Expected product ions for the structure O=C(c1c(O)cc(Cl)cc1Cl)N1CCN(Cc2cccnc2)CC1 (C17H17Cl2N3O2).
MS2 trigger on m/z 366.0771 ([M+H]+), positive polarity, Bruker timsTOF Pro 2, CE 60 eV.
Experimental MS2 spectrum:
85.0763 23
92.0499 49
93.0571 25
94.0654 100
132.9611 19
188.9511 31
Collision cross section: 179.9
